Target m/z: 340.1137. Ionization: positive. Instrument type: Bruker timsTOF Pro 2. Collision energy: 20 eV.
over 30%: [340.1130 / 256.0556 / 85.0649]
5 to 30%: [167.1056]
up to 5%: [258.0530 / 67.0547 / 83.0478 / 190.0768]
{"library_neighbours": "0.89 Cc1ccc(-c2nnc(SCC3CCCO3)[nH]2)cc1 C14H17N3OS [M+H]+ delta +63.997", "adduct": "[M+H]+", "formula": "C15H18FN3O3S", "fragments": "256.0556 C10H11FN3O2S+; 85.0649 C5H9O+; 67.0547 C5H7+", "smiles": "Cc1ccc(S(=O)(=O)Nc2ccnn2C2CCCOC2)c(F)c1"}
